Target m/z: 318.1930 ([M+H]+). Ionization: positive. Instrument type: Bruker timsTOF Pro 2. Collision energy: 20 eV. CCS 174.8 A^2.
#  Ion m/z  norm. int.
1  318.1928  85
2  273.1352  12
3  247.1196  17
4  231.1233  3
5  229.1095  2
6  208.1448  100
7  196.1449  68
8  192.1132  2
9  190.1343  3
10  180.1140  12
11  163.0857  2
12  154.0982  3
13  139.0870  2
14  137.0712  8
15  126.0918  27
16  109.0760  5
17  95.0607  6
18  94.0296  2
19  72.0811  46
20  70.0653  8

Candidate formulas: C16H23N5O2 (+1.7 ppm), C13H24FN5O3 (-1.9 ppm), C14H22F3N5 (+9.4 ppm); 15 CHNOPSFCl formulas within 10 ppm. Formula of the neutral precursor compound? C16H23N5O2. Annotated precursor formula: C16H24N5O2+. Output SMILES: N1(CC)CCOC(CNC(=O)c2ccc[nH]2)C1c1cnn(C)c1.
